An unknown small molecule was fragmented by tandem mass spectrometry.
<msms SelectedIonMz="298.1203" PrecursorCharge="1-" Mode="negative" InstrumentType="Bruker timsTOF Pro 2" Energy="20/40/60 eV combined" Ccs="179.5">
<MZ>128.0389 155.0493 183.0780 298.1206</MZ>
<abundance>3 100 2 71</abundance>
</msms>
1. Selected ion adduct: [M-H]-
2. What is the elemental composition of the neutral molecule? C16H17N3O3
3. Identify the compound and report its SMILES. COC1(c2nc(-c3ccc4[nH]ccc4c3)no2)CCOCC1
